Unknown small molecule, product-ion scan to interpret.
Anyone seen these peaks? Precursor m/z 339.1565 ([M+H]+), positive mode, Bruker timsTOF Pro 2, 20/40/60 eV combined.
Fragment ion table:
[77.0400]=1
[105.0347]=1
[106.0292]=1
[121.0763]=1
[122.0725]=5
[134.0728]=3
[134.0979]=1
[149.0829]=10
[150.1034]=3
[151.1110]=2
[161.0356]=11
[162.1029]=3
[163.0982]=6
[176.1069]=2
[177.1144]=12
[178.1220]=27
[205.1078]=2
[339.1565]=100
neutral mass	338.1491
precursor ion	C17H19N6O2+
fragments	177.1144 C9H13N4+, 163.0982 C8H11N4+, 161.0356 C8H5N2O2+, 149.0829 C7H9N4+, 122.0725 C6H8N3+
formula	C17H18N6O2
rdbe	12
groups	amide; aniline nitrogen; furan; pyrazole
smiles	CCNc1cc2c(nn1)CCN(C(=O)c1cc(-c3ccco3)[nH]n1)C2
name	N-ethyl-6-[5-(furan-2-yl)-1H-pyrazole-3-carbonyl]-5H,6H,7H,8H-pyrido[4,3-c]pyridazin-3-amine
